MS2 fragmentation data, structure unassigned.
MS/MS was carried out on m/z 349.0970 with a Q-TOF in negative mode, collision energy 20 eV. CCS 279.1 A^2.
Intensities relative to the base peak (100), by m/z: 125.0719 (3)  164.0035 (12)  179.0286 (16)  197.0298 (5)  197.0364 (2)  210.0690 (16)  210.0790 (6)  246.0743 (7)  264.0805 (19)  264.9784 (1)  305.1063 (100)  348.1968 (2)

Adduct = [M-H]-
Formula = C17H19ClN2O4
Smiles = Cc1noc(C)c1N(C)C(=O)CC(C)(C(=O)O)c1ccc(Cl)cc1
